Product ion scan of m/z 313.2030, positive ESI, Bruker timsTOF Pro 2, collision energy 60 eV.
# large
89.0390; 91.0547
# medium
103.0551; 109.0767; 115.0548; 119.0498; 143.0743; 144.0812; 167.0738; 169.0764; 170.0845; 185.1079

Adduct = [M+H]+
Neutral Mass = 312.1950
Formula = C18H24N4O
Rdbe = 9
Smiles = Cc1cc(C)n(Cc2cccc(C(=O)N3CCNC(C)C3)c2)n1
